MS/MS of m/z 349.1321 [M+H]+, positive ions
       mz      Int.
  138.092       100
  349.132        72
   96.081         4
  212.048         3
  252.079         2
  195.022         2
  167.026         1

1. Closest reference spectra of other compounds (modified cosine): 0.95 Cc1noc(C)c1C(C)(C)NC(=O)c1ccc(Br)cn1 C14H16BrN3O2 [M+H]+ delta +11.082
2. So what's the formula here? C18H21ClN2O3
3. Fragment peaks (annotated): 138.092 C8H12NO+; 96.081 C6H10N+
4. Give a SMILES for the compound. CC(C)(NC(=O)C1COc2ccc(Cl)cc2C1)c1c(C)noc1C
5. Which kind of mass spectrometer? Bruker timsTOF Pro 2
6. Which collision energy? 20 eV
7. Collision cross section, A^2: 178.3
